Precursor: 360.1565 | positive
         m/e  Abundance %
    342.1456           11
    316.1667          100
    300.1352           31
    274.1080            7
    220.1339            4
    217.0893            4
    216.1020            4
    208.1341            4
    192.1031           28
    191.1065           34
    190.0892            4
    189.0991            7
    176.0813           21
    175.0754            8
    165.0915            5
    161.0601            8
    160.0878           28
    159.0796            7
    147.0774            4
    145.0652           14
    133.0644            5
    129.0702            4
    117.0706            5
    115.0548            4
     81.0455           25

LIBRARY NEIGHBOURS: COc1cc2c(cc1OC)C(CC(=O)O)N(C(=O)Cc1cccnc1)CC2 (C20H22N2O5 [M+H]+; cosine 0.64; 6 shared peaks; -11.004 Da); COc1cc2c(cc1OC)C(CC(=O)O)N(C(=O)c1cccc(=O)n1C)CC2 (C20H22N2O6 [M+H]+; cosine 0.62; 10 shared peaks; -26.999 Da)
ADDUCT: [M+H]+
NEUTRAL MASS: 359.1481
FORMULA: C18H21N3O5
PRECURSOR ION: C18H22N3O5+
FRAGMENTS: 316.1667 C17H22N3O3+, 300.1352 C16H18N3O3+, 192.1031 C11H14NO2+, 191.1065 C12H15O2+, 176.0813 C9H10N3O+, 160.0878 C9H10N3+, 145.0652 C10H9O+, 81.0455 C4H5N2+
SMILES: c12cc(OC)c(OC)cc1CCN(C(=O)Cn1cccn1)C2CC(=O)O
NAME: 2-{6,7-dimethoxy-2-[2-(1H-pyrazol-1-yl)acetyl]-1,2,3,4-tetrahydroisoquinolin-1-yl}acetic acid
INSTRUMENT: Bruker timsTOF Pro 2
COLLISION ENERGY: 20/40/60 eV combined
CCS: 188.0
